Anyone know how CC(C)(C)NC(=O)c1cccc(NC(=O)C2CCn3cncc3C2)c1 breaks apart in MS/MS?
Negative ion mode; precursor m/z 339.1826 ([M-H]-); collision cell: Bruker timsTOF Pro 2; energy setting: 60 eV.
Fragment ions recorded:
strong (>30%): 191.118 [C11H15N2O-] 92.050 [C6H6N-]
medium (5-30%): 135.056 [C7H7N2O-] 134.049 [C7H6N2O-] 91.042 [C6H5N-]
weak (<5%): 147.057 [C8H7N2O-]
Ion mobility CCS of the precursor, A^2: 198.9
